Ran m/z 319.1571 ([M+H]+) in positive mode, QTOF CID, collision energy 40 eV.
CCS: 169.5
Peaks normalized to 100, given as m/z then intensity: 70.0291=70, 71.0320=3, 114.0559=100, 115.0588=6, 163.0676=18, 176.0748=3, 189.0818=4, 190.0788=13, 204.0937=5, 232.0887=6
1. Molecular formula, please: C16H19FN4O2
2. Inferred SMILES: N#Cc1c(F)cccc1N1CCN(C(=O)N2CCOCC2)CC1
